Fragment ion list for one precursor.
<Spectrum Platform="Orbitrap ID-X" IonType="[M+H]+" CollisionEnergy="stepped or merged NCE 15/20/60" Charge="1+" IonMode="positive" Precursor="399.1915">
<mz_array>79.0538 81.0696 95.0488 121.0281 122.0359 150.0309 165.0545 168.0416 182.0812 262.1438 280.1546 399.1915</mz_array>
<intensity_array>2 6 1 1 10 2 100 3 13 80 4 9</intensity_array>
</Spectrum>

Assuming [M+H]+, subtracting the adduct gives 399.1915 - 1.0073 = 398.1842 Da for the neutral.
My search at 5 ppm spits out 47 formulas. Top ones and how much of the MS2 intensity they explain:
C22H26N2O5 +0.1 ppm, 100%
C17H27ClN6O3 +2.3 ppm, 100%
C16H27N6O4P +2.7 ppm, 100%
Rather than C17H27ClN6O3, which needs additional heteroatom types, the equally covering C22H26N2O5 is selected (+0.1 ppm, RDBE 11).
Product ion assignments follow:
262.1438 C15H20NO3+, loss of C7H7NO2
182.0812 C9H12NO3+, loss of C13H15NO2
165.0545 C9H9O3+, loss of C13H18N2O2
122.0359 C7H6O2+, loss of C15H21N2O3
81.0696 C6H9+, loss of C16H18N2O5
Substructure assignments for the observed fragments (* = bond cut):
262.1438 *C1CCCC(NC(=O)c2cccc(OC)c2OC)C1
182.0812 *NC(=O)c1cccc(OC)c1OC
165.0545 *C(=O)c1cccc(OC)c1OC
81.0696 *C1CCCC(*)C1
It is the C22H26N2O5 compound drawn as COc1cccc(C(=O)NC2CCCC(OC(=O)Nc3ccccc3)C2)c1OC.
